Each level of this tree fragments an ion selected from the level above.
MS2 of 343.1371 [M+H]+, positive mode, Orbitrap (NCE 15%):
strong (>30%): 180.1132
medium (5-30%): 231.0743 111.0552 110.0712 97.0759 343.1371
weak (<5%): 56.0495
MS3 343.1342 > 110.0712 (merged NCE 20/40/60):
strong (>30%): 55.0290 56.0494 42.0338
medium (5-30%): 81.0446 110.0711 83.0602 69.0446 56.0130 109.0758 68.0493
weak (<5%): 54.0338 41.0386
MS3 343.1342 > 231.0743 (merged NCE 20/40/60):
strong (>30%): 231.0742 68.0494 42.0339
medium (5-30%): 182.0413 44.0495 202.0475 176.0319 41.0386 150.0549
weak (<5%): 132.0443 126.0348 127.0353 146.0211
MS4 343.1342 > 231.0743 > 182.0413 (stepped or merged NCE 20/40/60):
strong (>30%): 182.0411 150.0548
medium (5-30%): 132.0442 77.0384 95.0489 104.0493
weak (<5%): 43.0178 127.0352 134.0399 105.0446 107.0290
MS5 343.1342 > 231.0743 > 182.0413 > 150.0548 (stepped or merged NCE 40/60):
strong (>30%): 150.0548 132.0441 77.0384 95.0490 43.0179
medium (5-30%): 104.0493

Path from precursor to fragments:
C15H18F3N4O2+ -(C10H10F3NO2)-> C5H8N3+
C15H18F3N4O2+ -(C5H8N2O)-> C10H10F3N2O+ -(CH4FN)-> C9H6F2NO+
Q: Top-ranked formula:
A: C15H17F3N4O2
Q: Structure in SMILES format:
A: CC(C)c1noc(CN2CC(Oc3ccnc(C(F)(F)F)c3)C2)n1
